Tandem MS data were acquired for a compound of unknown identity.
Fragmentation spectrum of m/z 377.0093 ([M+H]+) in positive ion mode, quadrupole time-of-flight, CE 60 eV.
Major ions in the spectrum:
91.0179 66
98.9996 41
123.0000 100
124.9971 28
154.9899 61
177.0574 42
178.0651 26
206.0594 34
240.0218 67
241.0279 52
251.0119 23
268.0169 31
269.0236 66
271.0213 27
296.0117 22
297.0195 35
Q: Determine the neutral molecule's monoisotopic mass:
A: 376.0018
Q: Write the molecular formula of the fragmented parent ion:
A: C17H11Cl2N2O4+
Q: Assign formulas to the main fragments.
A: 296.0117 C16H7ClNO3+, 268.0169 C15H7ClNO2+, 123.0000 C7H4Cl+
Q: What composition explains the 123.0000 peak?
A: C7H4Cl+
Q: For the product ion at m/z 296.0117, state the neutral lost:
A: CH4ClNO
Q: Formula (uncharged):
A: C17H10Cl2N2O4
Q: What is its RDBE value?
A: 13
Q: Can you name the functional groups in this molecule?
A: amide; benzene ring; aryl chloride
Q: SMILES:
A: NC(=O)c1ccc(Cl)c(NC(=O)c2cc(=O)c3cc(Cl)ccc3o2)c1
